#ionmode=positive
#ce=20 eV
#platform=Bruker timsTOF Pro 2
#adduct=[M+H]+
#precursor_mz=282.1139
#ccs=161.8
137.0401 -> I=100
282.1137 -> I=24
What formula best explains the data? C14H16FNO4. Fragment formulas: 137.0401 C8H6FO+. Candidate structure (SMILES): Cc1cc(F)ccc1C(=O)N1CCC(O)(C(=O)O)CC1.
